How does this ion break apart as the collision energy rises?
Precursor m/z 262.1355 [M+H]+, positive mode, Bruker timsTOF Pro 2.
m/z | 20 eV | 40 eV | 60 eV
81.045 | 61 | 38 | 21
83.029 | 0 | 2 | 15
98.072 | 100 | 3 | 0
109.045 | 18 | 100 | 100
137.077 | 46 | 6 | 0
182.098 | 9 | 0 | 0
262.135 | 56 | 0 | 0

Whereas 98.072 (C4H8N3+) is the most intense fragment under gentle conditions, 109.045 (C7H6F+) prevails under harsh ones.
Fragments	137.077 C9H10F+; 109.045 C7H6F+; 98.072 C4H8N3+; 81.045 C4H5N2+
Formula	C14H16FN3O
Smiles	CCC(C(=O)NCc1ncc[nH]1)c1ccc(F)cc1
Name	2-(4-fluorophenyl)-N-[(1H-imidazol-2-yl)methyl]butanamide
